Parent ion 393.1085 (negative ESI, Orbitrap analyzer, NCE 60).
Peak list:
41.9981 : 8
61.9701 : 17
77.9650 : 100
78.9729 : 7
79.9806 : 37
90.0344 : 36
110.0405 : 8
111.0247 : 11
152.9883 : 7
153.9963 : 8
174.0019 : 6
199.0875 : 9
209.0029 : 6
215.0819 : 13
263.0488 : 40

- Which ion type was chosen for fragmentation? [M-H]-
- MONOISOTOPIC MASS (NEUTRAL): 394.1163
- Which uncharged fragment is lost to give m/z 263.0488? C7H8F2
- Formula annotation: C19H20F2N2O3S
- Unsaturation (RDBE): 10
- Structure, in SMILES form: NS(=O)(=O)c1cc(C(=O)N2CCCCC2Cc2ccc(F)cc2)ccc1F
